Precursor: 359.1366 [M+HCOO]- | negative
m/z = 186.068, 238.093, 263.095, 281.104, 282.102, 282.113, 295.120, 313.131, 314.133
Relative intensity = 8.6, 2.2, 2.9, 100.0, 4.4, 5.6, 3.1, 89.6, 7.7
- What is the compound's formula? C16H18N4O3
- Name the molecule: (2S,4S)-1-[4-(1H-imidazol-1-yl)benzoyl]-4-methoxypyrrolidine-2-carboxamide
- Identify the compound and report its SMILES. COC1CC(C(N)=O)N(C(=O)c2ccc(-n3ccnc3)cc2)C1
- Instrument: Bruker timsTOF Pro 2
- CE: 20 eV
- Collision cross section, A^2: 195.5
